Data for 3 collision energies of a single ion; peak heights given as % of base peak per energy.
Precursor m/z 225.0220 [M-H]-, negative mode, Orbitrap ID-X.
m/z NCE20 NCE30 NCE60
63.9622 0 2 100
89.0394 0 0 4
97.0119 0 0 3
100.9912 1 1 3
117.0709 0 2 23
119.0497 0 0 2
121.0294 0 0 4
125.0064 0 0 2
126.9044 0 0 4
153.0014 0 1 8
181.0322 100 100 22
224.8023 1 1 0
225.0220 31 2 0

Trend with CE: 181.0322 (C9H9O2S-) dominant early, 63.9622 (O2S-) dominant late.
Fragments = 181.0322 C9H9O2S-, 117.0709 C9H9-, 63.9622 O2S-
Formula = C10H10O4S
Smiles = O=C(O)c1ccc2c(c1)CCCS2(=O)=O
